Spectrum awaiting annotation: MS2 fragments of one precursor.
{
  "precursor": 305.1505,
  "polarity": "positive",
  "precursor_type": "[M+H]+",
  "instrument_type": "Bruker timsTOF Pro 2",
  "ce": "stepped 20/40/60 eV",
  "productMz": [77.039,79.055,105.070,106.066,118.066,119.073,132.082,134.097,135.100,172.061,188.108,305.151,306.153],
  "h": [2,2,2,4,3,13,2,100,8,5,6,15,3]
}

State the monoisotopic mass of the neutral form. 304.1423. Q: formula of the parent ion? C16H21N2O4+. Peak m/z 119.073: C8H9N+. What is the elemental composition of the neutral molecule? C16H20N2O4. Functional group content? ester, amide, lactam, methoxy, benzene ring. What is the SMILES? CCc1ccc(N2CC(C(=O)NCC(=O)OC)CC2=O)cc1.
